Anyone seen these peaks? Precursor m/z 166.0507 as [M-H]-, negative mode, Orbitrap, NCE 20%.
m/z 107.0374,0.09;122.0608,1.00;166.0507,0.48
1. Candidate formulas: C6H11F2NS (-0.3 ppm), C8H9NO3 (-1.6 ppm)
2. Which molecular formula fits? C8H9NO3
3. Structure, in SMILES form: CCc1c[nH]c(=O)c(C(=O)O)c1
